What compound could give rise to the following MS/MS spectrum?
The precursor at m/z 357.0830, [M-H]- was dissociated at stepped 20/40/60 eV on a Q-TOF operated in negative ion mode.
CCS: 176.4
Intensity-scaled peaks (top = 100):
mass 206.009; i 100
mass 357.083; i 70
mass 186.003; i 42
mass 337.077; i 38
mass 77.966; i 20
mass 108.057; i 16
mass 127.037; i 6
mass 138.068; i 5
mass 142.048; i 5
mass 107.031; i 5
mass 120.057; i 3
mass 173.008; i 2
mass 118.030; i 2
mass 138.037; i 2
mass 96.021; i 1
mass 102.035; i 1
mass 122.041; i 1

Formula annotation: C14H16F2N4O3S
Identify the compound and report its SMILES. Fc1cc(F)c(S(=O)(=O)NCC2CCOC2c2ncn[nH]2)cc1C
